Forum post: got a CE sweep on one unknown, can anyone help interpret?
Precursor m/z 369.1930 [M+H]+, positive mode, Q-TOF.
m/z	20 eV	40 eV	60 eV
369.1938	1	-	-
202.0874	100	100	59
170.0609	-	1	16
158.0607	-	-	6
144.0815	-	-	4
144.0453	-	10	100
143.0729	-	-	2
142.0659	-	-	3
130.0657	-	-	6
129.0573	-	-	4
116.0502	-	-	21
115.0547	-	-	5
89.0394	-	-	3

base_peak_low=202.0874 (C12H12NO2+); base_peak_high=144.0453 (C9H6NO+)
1. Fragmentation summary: 202.0874 C12H12NO2+; 170.0609 C11H8NO+; 144.0453 C9H6NO+; 116.0502 C8H6N+
2. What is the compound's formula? C20H24N4O3
3. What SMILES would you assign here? COCCn1cc(C(=O)NC2(c3noc(C)n3)CCCC2)c2ccccc21
